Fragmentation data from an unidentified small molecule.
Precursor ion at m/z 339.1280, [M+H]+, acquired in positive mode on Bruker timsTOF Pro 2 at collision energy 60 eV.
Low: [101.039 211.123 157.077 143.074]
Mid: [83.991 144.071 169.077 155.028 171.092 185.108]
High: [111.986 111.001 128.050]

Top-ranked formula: C18H18N4OS. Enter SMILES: CC1CN(c2ccc3ccccc3n2)CCN1C(=O)c1cscn1.
